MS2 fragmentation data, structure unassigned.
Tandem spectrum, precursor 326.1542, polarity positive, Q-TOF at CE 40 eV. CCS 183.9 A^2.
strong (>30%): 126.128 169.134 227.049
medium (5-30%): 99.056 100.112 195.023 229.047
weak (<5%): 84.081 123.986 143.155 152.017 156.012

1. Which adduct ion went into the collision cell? [M+H]+
2. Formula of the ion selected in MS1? C15H24N3O3S+
3. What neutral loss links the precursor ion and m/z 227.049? C6H13N
4. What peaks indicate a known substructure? 84.081 = tetrahydropyridinium (piperidine type)
5. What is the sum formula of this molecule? C15H23N3O3S
6. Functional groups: ester; methoxy; tertiary amine; urea; piperidine; thiophene
7. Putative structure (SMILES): COC(=O)c1csc(NC(=O)NCCN2CCC(C)CC2)c1
